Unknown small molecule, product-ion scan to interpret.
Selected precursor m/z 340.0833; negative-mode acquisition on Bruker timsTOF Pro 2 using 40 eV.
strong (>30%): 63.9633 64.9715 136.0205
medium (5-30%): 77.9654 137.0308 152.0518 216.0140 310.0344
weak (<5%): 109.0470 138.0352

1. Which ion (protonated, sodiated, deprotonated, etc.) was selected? [M-H]-
2. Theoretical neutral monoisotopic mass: 341.0897
3. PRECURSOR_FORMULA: C16H16F2NO3S-
4. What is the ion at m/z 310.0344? C14H10F2NO3S-
5. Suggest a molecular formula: C16H17F2NO3S
6. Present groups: methoxy; sulfonamide; benzene ring; aryl fluoride
7. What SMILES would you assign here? COc1ccc(C(C)NS(=O)(=O)Cc2ccc(F)cc2)cc1F
